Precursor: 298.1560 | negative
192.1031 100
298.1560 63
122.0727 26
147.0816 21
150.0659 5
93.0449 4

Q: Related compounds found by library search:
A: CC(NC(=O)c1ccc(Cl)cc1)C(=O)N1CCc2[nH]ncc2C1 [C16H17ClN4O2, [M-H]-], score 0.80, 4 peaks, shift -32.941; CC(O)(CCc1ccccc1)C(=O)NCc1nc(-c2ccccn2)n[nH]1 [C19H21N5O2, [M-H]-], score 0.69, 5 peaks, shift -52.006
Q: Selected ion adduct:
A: [M-H]-
Q: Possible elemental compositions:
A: C17H21N3O2 (-0.3 ppm), C11H26ClN3O4 (+7.0 ppm), C10H26N3O5P (+7.6 ppm), C11H23F2N3O4 (-8.0 ppm); 23 CHNOPSFCl formulas within 10 ppm
Q: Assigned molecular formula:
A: C17H21N3O2
Q: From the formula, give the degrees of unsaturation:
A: 9
Q: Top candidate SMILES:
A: n1cc2c([nH]1)CCN(C(=O)C(C)(O)CCc1ccccc1)C2
Q: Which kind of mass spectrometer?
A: Bruker timsTOF Pro 2
Q: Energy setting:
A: 20 eV
Q: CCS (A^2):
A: 171.5
